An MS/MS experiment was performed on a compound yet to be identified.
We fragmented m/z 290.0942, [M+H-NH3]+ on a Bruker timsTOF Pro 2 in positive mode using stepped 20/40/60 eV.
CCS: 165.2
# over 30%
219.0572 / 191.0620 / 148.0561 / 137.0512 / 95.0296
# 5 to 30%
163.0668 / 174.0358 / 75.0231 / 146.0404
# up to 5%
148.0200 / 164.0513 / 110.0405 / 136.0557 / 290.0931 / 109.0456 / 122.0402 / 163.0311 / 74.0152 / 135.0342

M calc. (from [M+H-NH3]+): 290.0942 + 16.0193 = 306.1135 Da
Within 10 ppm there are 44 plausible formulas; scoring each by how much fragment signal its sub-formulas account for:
C14H15FN4O3 +2.1 ppm, 100%
C8H16FN8O2P +5.5 ppm, 100%
C9H18N6O4S +8.0 ppm, 100%
Fragment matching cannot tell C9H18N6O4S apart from C14H15FN4O3; the correct formula is C14H15FN4O3 (+2.1 ppm, RDBE 9).
Major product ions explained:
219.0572 C11H8FN2O2+, loss of C3H5NO
191.0620 C10H8FN2O+, loss of C4H5NO2
174.0358 C10H5FNO+, loss of C4H8N2O2
163.0668 C9H8FN2+, loss of C5H5NO3
137.0512 C7H6FN2+, loss of C7H7NO3
95.0296 C6H4F+, loss of C8H9N3O3
75.0231 C6H3+, loss of C8H10FN3O3
Cleaved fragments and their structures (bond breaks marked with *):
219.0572 *C(=O)CCc1nc(-c2ccc(F)cc2)no1
191.0620 *CCc1nc(-c2ccc(F)cc2)no1
95.0296 *c1ccc(F)cc1
75.0231 *c1ccc(*)cc1
Assigned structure c1(-c2ccc(F)cc2)noc(CCC(=O)N(C)CC(N)=O)n1; molecular formula C14H15FN4O3.
